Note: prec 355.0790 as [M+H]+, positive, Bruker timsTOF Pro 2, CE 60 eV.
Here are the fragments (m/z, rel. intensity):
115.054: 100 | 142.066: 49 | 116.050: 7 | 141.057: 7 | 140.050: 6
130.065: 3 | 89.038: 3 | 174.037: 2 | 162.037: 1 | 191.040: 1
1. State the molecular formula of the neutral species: C15H18N2O4S2
2. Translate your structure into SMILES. Cc1cnc2c(S(=O)(=O)NCC3CCS(=O)(=O)C3)cccc2c1
3. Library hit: N-[(1,1-dioxo-1lambda6-thiolan-3-yl)methyl]-3-methylquinoline-8-sulfonamide
